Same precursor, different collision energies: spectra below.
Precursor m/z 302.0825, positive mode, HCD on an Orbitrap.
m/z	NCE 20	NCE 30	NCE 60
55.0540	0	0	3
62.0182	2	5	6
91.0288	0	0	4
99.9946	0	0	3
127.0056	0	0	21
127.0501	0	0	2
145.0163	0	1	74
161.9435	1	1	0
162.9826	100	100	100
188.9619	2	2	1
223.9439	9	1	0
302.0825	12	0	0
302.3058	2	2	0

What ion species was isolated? [M+H]+. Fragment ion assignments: 162.9826 C5H5Cl2N2+; 127.0056 C5H4ClN2+. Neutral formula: C13H17Cl2N3O. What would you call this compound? N-cycloheptyl-N'-(2,6-dichloro-4-pyridinyl)urea. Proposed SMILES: C1CCCCCC1NC(=O)Nc1cc(Cl)nc(Cl)c1.
